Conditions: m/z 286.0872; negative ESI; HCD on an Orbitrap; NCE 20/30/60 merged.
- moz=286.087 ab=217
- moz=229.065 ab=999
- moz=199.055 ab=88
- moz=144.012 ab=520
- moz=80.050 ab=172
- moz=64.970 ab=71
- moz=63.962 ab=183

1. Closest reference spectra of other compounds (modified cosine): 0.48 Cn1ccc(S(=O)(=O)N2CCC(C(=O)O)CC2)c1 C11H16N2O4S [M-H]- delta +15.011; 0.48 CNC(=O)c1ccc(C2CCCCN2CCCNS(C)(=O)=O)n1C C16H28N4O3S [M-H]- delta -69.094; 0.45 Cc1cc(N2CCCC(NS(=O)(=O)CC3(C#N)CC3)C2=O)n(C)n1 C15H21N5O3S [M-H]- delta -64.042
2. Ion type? [M-H]-
3. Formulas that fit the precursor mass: C11H23ClFNS2 (+0.1 ppm), C11H17N3O4S (+1.7 ppm), C10H19ClFNO5 (+3.1 ppm), C13H19Cl2N3 (-3.9 ppm); 21 CHNOPSFCl formulas within 5 ppm
4. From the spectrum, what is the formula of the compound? C11H17N3O4S
5. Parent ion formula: C11H16N3O4S-
6. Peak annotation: 229.065 C9H13N2O3S-; 199.055 C8H11N2O2S-; 144.012 C5H6NO2S-; 80.050 C5H6N-; 64.970 HO2S-; 63.962 O2S-
7. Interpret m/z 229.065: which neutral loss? C2H3NO
8. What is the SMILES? CNC(=O)c1cc(S(=O)(=O)N2CC(CO)C2)cn1C
